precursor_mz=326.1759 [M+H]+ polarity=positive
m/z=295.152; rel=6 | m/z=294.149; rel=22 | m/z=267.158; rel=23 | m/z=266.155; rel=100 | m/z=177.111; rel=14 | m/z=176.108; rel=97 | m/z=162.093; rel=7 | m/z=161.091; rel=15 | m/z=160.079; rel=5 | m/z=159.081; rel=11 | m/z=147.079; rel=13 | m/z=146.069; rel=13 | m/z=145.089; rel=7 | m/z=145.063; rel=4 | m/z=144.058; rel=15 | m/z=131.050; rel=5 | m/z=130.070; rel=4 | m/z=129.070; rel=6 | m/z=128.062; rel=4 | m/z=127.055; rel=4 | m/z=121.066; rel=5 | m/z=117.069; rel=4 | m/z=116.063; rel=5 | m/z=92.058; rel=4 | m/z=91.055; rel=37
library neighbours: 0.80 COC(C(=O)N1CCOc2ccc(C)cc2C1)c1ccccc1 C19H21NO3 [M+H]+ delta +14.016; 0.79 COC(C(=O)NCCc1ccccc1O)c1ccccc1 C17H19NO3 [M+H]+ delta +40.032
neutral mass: 325.1678
candidate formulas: C14H29Cl2N3O (-0.4 ppm), C20H23NO3 (+2.6 ppm), C11H28N5O2PS (-4.6 ppm), C10H27N7OS2 (-9.9 ppm); 29 CHNOPSFCl formulas within 10 ppm
formula: C20H23NO3
fragments: 266.155 C18H20NO+, 176.108 C11H14NO+, 91.055 C7H7+
diagnostic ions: 121.066 = methoxybenzyl; 91.055 = benzyl/tropylium
smiles: COc1ccc2c(c1)CCN(C(=O)C(OC)c1ccccc1)CC2
instrument: Bruker timsTOF Pro 2
collision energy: 20/40/60 eV combined
ccs: 173.0
